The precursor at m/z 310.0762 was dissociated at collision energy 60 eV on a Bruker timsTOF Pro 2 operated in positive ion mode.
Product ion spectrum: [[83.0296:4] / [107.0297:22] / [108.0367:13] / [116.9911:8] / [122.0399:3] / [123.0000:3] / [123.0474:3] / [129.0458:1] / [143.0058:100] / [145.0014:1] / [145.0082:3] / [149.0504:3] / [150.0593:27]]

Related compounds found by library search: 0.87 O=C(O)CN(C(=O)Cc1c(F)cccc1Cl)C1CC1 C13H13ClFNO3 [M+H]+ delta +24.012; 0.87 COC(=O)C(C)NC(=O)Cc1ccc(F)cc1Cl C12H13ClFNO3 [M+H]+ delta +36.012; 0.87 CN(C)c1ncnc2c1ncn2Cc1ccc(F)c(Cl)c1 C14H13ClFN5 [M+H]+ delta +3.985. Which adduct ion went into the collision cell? [M+H]+. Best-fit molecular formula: C14H13ClFN3O2. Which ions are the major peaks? 150.0593 C8H7FN2+, 143.0058 C7H5ClF+, 107.0297 C7H4F+. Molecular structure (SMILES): CC(=O)N1CC(c2nc(Cc3cccc(Cl)c3F)no2)C1. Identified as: 1-(3-{3-[(3-chloro-2-fluorophenyl)methyl]-1,2,4-oxadiazol-5-yl}azetidin-1-yl)ethan-1-one.
